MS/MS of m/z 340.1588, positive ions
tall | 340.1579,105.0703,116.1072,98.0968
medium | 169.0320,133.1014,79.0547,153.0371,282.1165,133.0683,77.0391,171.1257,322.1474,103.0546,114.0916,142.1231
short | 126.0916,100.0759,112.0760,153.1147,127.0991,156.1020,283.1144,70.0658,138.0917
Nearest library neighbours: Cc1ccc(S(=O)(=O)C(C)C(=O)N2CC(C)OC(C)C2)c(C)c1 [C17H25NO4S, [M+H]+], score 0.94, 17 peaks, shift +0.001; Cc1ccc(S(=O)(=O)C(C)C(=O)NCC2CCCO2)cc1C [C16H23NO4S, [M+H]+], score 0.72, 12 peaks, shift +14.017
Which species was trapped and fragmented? [M+H]+
Which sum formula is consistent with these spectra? C17H25NO4S
Any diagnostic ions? 77.0391 = phenyl
Can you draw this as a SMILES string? Cc1ccc(S(=O)(=O)C(C)C(=O)N2CC(C)OC(C)C2)cc1C
Instrument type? Bruker timsTOF Pro 2
Collision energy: stepped 20/40/60 eV
Collision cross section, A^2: 178.8
